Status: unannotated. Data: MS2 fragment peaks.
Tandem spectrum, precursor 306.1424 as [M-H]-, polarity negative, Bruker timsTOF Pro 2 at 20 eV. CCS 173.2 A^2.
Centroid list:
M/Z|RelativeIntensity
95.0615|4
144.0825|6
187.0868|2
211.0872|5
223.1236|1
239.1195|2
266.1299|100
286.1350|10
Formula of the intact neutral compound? C16H19F2N3O
Detected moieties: amide; secondary amine; benzene ring; indole; piperazine
Structure, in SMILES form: [nH]1c(C(=O)N2CCNCC2C(F)F)cc2c(C)cc(C)cc12
